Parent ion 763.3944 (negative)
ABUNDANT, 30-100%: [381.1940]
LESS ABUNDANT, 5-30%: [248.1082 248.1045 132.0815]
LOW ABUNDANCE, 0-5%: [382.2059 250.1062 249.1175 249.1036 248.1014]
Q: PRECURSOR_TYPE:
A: [2M-H]-
Q: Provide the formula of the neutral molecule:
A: C21H26N4O3
Q: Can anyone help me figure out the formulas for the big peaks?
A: 381.1940 C21H25N4O3-; 248.1045 C12H14N3O3-; 132.0815 C9H10N-
Q: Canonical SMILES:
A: Cc1nc(N2CCOCC2)[nH]c(=O)c1CCC(=O)N1c2ccccc2CC1C
Q: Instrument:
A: Bruker timsTOF Pro 2
Q: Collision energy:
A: stepped 20/40/60 eV
Q: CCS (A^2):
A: 274.1
